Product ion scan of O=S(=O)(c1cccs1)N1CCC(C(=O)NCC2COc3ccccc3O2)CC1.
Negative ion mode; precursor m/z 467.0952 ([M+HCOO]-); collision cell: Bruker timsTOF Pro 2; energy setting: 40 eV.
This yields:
82.9967 -- 19; 108.0210 -- 4; 109.0302 -- 92; 146.9584 -- 81; 148.9522 -- 5; 161.9691 -- 100; 163.9643 -- 5; 230.0313 -- 16; 256.0108 -- 13; 273.0379 -- 87; 421.0911 -- 36; 422.0881 -- 4
CCS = 208.3
